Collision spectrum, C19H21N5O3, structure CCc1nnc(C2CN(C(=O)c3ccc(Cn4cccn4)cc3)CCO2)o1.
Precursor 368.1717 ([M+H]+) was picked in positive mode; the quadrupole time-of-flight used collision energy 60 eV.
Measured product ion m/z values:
185.072;14 "C11H9N2O+", 174.092;20 "C11H12NO+", 158.061;5 "C10H8NO+", 157.077;100 "C10H9N2+", 156.069;38 "C10H8N2+", 130.066;52 "C9H8N+", 129.058;5 "C9H7N+", 125.072;24 "C6H9N2O+", 119.049;8 "C8H7O+", 118.042;31 "C6H4N3+", 105.034;91 "C7H5O+", 104.050;6 "C7H6N+", 103.055;24 "C8H7+", 91.055;36 "C7H7+", 90.047;39 "C7H6+", 89.039;45 "C7H5+", 79.030;26 "C4H3N2+", 77.039;30 "C6H5+"
CCS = 179.9
